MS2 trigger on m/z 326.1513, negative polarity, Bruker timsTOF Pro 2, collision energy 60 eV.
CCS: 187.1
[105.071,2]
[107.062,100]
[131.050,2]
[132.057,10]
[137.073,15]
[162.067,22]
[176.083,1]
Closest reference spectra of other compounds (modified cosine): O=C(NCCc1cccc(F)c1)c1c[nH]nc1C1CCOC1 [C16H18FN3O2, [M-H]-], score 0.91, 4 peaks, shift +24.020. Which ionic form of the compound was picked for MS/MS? [M-H]-. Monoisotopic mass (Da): 327.1583. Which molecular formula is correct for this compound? C18H21N3O3. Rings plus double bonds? 10. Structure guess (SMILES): C1OCCC1c1n[nH]cc1C(=O)NCC1(O)Cc2ccccc2C1.
